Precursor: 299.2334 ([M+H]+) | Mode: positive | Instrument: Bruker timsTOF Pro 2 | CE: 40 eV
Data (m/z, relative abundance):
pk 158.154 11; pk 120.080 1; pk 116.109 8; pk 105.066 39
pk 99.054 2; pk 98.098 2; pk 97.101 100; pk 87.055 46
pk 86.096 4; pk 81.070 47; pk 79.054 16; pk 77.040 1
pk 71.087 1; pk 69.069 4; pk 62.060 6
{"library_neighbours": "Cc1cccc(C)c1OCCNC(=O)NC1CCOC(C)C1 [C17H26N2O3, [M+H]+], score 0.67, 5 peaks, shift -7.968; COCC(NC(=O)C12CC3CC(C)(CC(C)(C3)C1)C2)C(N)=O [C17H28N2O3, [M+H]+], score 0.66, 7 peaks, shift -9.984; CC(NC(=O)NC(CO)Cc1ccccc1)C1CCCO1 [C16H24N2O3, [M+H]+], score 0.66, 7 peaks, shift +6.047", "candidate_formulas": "C16H30N2O3 (+1.6 ppm), C9H27FN8O2 (+6.8 ppm), C14H29F3N2O (+9.8 ppm); 5 CHNOPSFCl formulas within 10 ppm", "formula": "C16H30N2O3", "fragments": "97.101 C7H13+, 87.055 C3H7N2O+, 81.070 C6H9+", "smiles": "CC1CCCCC1OCCNC(=O)NC(C)(CO)C1CC1"}
